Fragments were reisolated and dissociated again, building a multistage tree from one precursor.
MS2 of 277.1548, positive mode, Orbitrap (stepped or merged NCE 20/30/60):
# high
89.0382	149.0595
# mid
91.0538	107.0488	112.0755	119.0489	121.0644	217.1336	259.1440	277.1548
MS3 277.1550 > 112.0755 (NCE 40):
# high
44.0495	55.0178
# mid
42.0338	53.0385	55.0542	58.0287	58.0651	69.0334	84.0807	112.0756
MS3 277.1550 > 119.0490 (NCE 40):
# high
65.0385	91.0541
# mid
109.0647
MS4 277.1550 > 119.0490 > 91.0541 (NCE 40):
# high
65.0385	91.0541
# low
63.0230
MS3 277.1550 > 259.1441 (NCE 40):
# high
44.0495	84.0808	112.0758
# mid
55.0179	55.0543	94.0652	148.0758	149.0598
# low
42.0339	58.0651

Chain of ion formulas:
C15H21N2O3+ -(C9H11NO2)-> C6H10NO+
C15H21N2O3+ -(C7H14N2O2)-> C8H7O+ -(CO)-> C7H7+
C15H21N2O3+ -(H2O)-> C15H19N2O2+
Precursor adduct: [M+H]+
So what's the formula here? C15H20N2O3
Proposed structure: COCc1cccc(C(=O)NC2CCCN(C)C2=O)c1
